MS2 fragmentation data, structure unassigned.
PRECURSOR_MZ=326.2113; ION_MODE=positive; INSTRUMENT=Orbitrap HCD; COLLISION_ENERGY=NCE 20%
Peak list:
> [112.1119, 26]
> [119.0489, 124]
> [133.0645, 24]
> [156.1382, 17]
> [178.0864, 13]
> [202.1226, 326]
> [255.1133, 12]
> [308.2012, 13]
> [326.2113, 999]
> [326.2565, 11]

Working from [M+H]+: M = 326.2113 - 1.0073 = 325.2040 Da.
Considering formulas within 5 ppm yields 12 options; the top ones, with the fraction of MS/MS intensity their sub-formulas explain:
C21H27NO2 -0.5 ppm, 95%
C11H25F2N7O2 +0.8 ppm, 66%
C12H29FN5O2P -0.8 ppm, 71%
C16H28ClN5 +2.2 ppm, 63%
C14H24FN7O +4.3 ppm, 93%
Parsimony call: C21H27NO2 (-0.5 ppm, RDBE 9) beats C14H24FN7O, which covers the fragments equally but needs more heteroatom kinds.
Explaining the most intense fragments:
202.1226 C13H16NO+, loss of C8H12O
119.0489 C8H7O+, loss of C13H21NO
The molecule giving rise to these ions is OC(COc1ccccc1-c1ccccc1)CN1CCCCCC1 (C21H27NO2).
